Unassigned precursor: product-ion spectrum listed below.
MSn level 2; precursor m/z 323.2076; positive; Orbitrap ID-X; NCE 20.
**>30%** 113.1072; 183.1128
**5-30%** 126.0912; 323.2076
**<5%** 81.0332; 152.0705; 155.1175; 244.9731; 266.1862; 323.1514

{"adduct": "[M+H]+", "fragments": "266.1862 C14H24N3O2+; 183.1128 C9H15N2O2+; 126.0912 C7H12NO+; 113.1072 C6H13N2+", "formula": "C16H26N4O3", "groups": "lactam, secondary amine", "smiles": "CC(C)CCc1noc(CNC2C(=O)NCC23CCOCC3)n1"}
